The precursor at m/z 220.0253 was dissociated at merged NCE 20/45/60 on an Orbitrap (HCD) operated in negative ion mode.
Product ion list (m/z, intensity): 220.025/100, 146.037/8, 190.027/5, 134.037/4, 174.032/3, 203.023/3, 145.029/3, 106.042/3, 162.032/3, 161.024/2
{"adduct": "[M-H]-", "formula": "C10H7NO5", "smiles": "Cc1cc(=O)oc2c([N+](=O)[O-])c(O)ccc12"}
